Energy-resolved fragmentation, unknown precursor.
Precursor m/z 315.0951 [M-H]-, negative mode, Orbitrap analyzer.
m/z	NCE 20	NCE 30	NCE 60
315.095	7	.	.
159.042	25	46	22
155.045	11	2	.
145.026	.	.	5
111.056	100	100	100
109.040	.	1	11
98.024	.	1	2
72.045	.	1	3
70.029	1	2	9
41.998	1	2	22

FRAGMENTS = 155.045 C6H7N2O3-, 111.056 C5H7N2O-, 109.040 C5H5N2O-, 41.998 CNO-
FORMULA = C14H15F3N2O3
SMILES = O=C(O)CC1C(=O)NCCN1Cc1ccccc1C(F)(F)F
